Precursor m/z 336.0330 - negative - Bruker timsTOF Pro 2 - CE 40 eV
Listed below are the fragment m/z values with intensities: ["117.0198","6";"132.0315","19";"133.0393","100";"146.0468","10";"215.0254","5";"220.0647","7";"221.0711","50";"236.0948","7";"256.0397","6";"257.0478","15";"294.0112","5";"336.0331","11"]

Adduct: [M-H]-
Precursor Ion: C13H11ClN5O2S-
Fragments: 256.0397 C12H7ClN5-; 221.0711 C12H7N5-; 146.0468 C6H4N5-; 132.0315 C5H2N5-; 117.0198 C5HN4-
Formula: C13H12ClN5O2S
Smiles: CS(=O)(=O)c1ccc(CNc2ncnc3nc[nH]c23)cc1Cl
